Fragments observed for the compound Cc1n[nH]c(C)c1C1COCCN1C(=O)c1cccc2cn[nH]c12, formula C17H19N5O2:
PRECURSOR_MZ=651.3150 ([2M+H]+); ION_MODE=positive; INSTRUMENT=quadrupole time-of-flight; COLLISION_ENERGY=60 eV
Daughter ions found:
mz,intensity,formula
139.0853,5,C7H11N2O+
144.0511,6,
144.0570,3,C8H6N3+
145.0402,100,C8H5N2O+
188.0810,75,C10H10N3O+
Collision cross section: 242.8
